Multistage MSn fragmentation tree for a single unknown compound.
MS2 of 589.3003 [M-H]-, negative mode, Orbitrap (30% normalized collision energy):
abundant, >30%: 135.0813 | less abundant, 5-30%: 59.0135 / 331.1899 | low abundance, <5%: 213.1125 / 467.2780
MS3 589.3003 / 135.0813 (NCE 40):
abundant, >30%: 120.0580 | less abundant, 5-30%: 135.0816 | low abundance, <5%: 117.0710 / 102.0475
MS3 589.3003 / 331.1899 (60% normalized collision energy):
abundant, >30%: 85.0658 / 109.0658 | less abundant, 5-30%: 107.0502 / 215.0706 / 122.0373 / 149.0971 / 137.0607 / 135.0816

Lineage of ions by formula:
C32H45O10-, minus C23H34O9 gives C9H11O-
C32H45O10-, minus C12H18O6 gives C20H27O4-
{"formula": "C32H46O10", "class": "Prenol lipids / Triterpenoids", "smiles": "CC(O)(C(=O)C=CC(C)(C)OC(C)=O)C1C(O)CC2(C)C3CC=C(C(C)(C)C(=O)O)C(CC(=O)O)C3(C)C(=O)CC12C"}
